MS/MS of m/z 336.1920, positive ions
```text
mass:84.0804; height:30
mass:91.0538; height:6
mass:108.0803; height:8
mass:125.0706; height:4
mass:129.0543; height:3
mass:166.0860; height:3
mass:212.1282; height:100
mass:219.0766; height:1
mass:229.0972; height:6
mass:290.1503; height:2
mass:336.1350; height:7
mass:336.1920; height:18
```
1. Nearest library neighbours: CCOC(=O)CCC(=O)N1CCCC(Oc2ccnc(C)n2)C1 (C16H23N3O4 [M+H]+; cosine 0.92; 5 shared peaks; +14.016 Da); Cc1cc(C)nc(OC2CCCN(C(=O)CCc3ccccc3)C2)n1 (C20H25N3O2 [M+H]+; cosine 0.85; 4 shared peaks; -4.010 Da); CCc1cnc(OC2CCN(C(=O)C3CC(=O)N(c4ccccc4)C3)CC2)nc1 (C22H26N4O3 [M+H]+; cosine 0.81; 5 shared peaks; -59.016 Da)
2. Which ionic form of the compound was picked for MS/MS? [M+H]+
3. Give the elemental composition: C17H25N3O4
4. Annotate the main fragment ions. 212.1282 C11H18NO3+; 108.0803 C7H10N+; 84.0804 C5H10N+
5. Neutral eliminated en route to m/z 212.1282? C6H8N2O
6. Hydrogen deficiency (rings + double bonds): 7
7. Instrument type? Orbitrap ID-X
8. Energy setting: 15% (normalized)
